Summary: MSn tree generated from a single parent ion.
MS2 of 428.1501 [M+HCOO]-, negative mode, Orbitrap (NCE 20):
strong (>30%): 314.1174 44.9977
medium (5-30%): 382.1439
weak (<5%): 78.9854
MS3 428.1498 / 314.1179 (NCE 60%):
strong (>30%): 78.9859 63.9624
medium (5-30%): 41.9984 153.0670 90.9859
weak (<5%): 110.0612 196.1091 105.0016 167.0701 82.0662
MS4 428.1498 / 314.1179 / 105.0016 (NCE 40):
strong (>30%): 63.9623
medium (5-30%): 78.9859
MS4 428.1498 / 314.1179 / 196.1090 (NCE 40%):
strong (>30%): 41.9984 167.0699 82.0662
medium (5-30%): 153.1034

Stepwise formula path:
C18H26N3O7S-, minus C5H6O3 gives C13H20N3O4S-, minus C10H15N3O2 gives C3H5O2S-
C18H26N3O7S-, minus C5H6O3 gives C13H20N3O4S-, minus C4H6O2S gives C9H14N3O2-
- Molecular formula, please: C17H25N3O5S
- Putative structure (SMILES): C1CS(=O)(=O)CCN1CCNC(=O)C1CCCCN1C(=O)c1ccco1
